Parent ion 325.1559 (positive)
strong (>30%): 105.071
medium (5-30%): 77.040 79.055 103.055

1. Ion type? [M+H]+
2. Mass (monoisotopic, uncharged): 324.1474
3. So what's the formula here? C19H20N2O3
4. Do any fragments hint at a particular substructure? 77.040 = phenyl
5. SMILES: Cc1cccc(CN(Cc2ccccn2)C(=O)C2CC2C(=O)O)c1
6. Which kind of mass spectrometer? Bruker timsTOF Pro 2
7. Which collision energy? 60 eV
8. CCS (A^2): 176.3
